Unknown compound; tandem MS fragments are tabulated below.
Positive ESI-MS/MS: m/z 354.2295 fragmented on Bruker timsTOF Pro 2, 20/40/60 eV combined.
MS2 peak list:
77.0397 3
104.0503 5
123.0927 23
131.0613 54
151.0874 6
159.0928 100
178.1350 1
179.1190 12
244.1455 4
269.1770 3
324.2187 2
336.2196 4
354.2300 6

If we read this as [M+H]+, the neutral should be 354.2295 - 1.0073 = 353.2222 Da.
Even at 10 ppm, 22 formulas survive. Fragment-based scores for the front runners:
C17H28FN5O2 -1.4 ppm, 97%
C20H27N5O +1.9 ppm, 100%
C18H32N3O2P -2.8 ppm, 98%
Tied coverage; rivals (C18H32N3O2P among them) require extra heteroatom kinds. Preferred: C20H27N5O, +1.9 ppm, RDBE 10.
Fragment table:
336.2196 C20H26N5+, loss of water (H2O)
244.1455 C14H18N3O+, loss of C6H10N2
179.1190 C10H15N2O+, loss of C10H13N3
159.0928 C10H11N2+, loss of C10H17N3O
151.0874 C8H11N2O+, loss of C12H17N3
131.0613 C8H7N2+, loss of C12H21N3O
123.0927 C7H11N2+, loss of C13H17N3O
104.0503 C7H6N+, loss of C13H22N4O
The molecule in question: (2R,3S)-N-[(1-ethyl-1H-indazol-3-yl)methyl]-2-(1,3,5-trimethyl-1H-pyrazol-4-yl)oxolan-3-amine (C20H27N5O), SMILES CCn1nc(CNC2CCOC2c2c(C)nn(C)c2C)c2ccccc21.
